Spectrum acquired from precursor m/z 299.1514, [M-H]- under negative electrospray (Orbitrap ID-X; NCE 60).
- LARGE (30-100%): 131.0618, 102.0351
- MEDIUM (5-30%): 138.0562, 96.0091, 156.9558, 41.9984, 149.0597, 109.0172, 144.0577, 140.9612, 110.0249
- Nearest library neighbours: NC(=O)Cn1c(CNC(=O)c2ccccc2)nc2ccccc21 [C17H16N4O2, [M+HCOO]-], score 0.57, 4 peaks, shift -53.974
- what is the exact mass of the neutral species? 300.1586
- Give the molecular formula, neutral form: C16H20N4O2
- Top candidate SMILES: C(C)N1CC(C(=O)NCc2nc3ccccc3n2C)CC1=O
